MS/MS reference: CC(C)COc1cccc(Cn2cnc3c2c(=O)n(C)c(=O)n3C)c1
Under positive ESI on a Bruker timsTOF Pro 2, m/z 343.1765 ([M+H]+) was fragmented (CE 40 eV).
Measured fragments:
tall, over 30%: 107.0496 [C7H7O+] | medium, 5 to 30%: 163.1124 [C11H15O+], 145.1017 [C11H13+], 105.0700 [C8H9+], 93.0703 [C7H9+], 91.0548 [C7H7+], 79.0543 [C6H7+], 77.0387 [C6H5+] | short, up to 5%: 205.0407, 135.1168 [C10H15+], 121.0651 [C8H9O+], 117.0705 [C9H9+], 107.0860 [C8H11+]
Collision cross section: 190.9
